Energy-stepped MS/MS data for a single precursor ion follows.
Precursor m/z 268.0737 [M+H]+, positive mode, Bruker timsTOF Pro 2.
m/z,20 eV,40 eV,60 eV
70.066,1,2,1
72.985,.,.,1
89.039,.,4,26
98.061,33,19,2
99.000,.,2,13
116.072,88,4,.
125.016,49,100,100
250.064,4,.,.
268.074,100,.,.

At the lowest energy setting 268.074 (C13H15ClNO3+) is the base peak; at the highest, 125.016 (C7H6Cl+) is.
What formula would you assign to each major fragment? 125.016 C7H6Cl+; 116.072 C5H10NO2+; 98.061 C5H8NO+; 89.039 C7H5+
Top-ranked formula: C13H14ClNO3
Proposed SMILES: O=C(O)C1CCN(C(=O)Cc2ccccc2Cl)C1
